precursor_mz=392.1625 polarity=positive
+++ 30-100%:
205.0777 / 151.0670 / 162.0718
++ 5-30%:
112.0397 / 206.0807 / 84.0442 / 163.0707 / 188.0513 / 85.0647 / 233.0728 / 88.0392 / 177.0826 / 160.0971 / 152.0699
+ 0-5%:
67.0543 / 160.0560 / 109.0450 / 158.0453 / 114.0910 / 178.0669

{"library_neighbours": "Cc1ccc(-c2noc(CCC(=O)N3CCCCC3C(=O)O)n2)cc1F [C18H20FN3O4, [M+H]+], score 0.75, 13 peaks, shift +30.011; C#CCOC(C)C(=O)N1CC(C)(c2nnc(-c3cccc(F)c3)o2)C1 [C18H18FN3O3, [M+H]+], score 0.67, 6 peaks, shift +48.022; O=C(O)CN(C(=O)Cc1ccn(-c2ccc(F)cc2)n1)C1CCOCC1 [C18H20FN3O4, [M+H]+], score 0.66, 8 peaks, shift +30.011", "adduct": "[M+H]+", "neutral_mass": "391.1543", "formula": "C19H22FN3O5", "fragments": "205.0777 C11H10FN2O+, 151.0670 C8H8FN2+, 112.0397 C5H6NO2+", "smiles": "Cc1ccc(-c2noc(CCC(=O)N(CC(=O)O)C3CCOCC3)n2)cc1F", "instrument": "Bruker timsTOF Pro 2", "collision_energy": "40 eV", "ccs": "194.6"}
